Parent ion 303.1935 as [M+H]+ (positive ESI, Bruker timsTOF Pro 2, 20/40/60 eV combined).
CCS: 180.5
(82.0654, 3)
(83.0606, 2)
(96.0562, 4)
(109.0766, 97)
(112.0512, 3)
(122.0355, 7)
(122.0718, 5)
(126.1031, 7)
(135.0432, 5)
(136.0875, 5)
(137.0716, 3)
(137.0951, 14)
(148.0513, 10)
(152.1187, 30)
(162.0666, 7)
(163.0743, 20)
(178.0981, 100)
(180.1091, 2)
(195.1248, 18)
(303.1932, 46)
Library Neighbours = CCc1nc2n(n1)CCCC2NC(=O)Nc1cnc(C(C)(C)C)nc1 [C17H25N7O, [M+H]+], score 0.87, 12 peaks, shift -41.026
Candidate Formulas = C15H22N6O (+2.4 ppm), C15H30N2S2 (+3.9 ppm), C17H28F2S (-5.8 ppm), C19H26O3 (-6.5 ppm); 16 CHNOPSFCl formulas within 10 ppm
Formula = C15H22N6O
Fragments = 178.0981 C9H12N3O+; 152.1187 C8H14N3+; 109.0766 C6H9N2+
Groups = urea, pyrazole, pyrimidine
Smiles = CC(NC(=O)Nc1cnc(C(C)(C)C)nc1)c1cnn(C)c1
